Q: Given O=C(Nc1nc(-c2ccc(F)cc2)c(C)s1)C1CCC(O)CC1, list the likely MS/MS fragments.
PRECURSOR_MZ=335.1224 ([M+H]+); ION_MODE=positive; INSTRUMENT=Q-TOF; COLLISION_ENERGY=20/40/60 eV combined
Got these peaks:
	79.0543:8 "C6H7+"
	81.0700:22 "C6H9+"
	123.0609:5
	133.0453:6
	134.0528:4
	152.0097:9
	165.0175:3
	167.0312:9
	209.0551:100 "C10H10FN2S+"
	211.0518:5
	317.1123:2 "C17H18FN2OS+"
	335.1229:48 "C17H20FN2O2S+"
CCS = 185.3
